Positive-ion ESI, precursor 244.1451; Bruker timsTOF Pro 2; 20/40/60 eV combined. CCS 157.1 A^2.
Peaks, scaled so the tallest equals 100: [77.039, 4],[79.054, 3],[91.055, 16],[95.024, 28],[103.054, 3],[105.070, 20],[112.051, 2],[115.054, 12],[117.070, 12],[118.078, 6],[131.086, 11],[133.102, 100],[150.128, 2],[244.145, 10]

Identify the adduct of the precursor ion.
[M+H]+
Best-matching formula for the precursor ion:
C14H18N3O+
State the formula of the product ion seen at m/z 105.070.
C8H9+
Which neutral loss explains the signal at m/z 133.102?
C4H5N3O
List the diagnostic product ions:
91.055 = benzyl/tropylium, 77.039 = phenyl
Formula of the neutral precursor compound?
C14H17N3O
What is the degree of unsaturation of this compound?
8
Detected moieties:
amide, benzene ring, pyrazole
Give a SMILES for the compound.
Cc1cc(C)cc(CCNC(=O)c2cc[nH]n2)c1
